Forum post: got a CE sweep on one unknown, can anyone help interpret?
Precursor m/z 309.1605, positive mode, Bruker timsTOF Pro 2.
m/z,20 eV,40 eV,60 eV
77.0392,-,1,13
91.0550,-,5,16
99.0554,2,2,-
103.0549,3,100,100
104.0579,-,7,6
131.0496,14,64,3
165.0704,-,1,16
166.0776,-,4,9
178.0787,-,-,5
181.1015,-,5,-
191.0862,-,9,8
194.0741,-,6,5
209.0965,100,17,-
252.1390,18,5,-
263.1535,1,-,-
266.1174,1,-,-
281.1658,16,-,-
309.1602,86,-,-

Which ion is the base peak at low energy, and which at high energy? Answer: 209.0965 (C15H13O+) and 103.0549 (C8H7+), respectively.
Q: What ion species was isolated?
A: [M+H]+
Q: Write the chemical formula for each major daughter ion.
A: 281.1658 C18H21N2O+; 252.1390 C17H18NO+; 209.0965 C15H13O+; 131.0496 C9H7O+; 103.0549 C8H7+; 91.0550 C7H7+; 77.0392 C6H5+
Q: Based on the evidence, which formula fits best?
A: C19H20N2O2
Q: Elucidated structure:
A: c1ccccc1CCc1ccccc1C(=O)N1CCNC(=O)C1
